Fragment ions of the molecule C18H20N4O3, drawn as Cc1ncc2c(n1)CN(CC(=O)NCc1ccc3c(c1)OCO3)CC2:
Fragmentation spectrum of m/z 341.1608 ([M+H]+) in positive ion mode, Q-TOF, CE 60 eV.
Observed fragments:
major (30-100%): 77.040 [C6H5+]	135.045 [C8H7O2+]	162.103 [C9H12N3+]
moderate (5-30%): 79.055 [C6H7+]	105.034 [C7H5O+]	133.077 [C8H9N2+]	134.079	148.087 [C8H10N3+]
